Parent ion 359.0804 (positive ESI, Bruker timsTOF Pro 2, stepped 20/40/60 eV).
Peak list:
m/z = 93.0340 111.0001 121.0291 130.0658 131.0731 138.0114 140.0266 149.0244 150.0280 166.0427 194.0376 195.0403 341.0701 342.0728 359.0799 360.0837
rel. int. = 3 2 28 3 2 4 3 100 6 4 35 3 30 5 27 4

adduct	[M+H]+
formula	C18H15ClN2O4
fragments	341.0701 C18H14ClN2O3+; 194.0376 C10H9ClNO+; 166.0427 C9H9ClN+; 149.0244 C8H5O3+; 138.0114 C7H5ClN+; 130.0658 C9H8N+; 121.0291 C7H5O2+
rdbe	12
groups	carboxylic acid, amide, lactam, benzene ring, aryl chloride
smiles	O=C(O)c1cccc(C(=O)NC2CCN(c3cccc(Cl)c3)C2=O)c1
name	3-{[1-(3-chlorophenyl)-2-oxopyrrolidin-3-yl]carbamoyl}benzoic acid
